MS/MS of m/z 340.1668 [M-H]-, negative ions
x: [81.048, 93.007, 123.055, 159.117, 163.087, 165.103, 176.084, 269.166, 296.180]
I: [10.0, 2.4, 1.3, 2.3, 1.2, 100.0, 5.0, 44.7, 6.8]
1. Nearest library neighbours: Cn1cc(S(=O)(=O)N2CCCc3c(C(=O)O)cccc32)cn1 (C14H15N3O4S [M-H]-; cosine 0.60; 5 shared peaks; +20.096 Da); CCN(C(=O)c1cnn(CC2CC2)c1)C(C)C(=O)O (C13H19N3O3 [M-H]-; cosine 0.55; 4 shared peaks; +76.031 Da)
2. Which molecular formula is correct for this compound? C19H23N3O3
3. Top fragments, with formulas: 296.180 C18H22N3O-; 176.084 C9H10N3O-; 165.103 C9H13N2O-; 81.048 C4H5N2-
4. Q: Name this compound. 3-[1-(1-methyl-1H-pyrazole-4-carbonyl)piperidin-4-yl]-3-phenylpropanoic acid
5. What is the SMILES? Cn1cc(C(=O)N2CCC(C(CC(=O)O)c3ccccc3)CC2)cn1
6. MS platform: Bruker timsTOF Pro 2
7. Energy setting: 40 eV
8. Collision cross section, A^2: 184.4
